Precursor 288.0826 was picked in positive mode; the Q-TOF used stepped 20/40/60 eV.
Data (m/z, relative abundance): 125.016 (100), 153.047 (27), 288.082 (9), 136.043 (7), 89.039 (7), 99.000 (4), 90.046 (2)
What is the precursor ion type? [M+H]+
Which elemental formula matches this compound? C13H18ClNO2S
Give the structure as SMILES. CC(Cc1ccc(Cl)cc1)NC1CCS(=O)(=O)C1
